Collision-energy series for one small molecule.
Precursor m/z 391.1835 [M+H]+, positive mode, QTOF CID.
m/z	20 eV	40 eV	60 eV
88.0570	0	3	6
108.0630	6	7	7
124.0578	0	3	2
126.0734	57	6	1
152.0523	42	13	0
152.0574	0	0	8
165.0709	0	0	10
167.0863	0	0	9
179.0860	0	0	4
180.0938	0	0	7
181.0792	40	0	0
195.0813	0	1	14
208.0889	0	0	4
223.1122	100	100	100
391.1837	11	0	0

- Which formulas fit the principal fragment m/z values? 223.1122 C16H15O+; 181.0792 C6H11F2N2O2+; 152.0523 C5H8F2NO2+; 126.0734 C4H10F2NO+
- Which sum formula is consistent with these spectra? C21H24F2N2O3
- Molecular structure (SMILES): CC1Cc2cc(-c3ccc(CNC(=O)N(CCO)CC(F)F)cc3)ccc2O1
